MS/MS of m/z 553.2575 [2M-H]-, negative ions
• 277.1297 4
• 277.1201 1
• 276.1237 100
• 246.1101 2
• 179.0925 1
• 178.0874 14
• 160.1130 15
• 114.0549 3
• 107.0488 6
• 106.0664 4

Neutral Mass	277.1314
Formula	C15H19NO4
Fragments	276.1237 C15H18NO4-, 178.0874 C10H12NO2-, 160.1130 C11H14N-
Rdbe	7
Smiles	c1c(C)cccc1OC(C)C(=O)N1CCC(C(=O)O)C1
Instrument	Bruker timsTOF Pro 2
Collision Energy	20/40/60 eV combined
Ccs	234.7
